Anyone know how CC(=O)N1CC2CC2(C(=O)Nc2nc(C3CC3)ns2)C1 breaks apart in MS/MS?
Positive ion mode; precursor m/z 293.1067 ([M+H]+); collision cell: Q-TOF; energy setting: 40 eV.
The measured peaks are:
67.0419[35] = C4H5N+, 80.0500[31] = C5H6N+, 81.0337[39] = C5H5O+, 82.0653[168] = C5H8N+, 92.0499[95] = C6H6N+, 100.0220[63],
110.0604[1000] = C6H8NO+, 142.0439[81] = C5H8N3S+, 167.0277[51], 168.0237[80] = C6H6N3OS+, 184.0542[44], 234.0697[20] = C11H12N3OS+
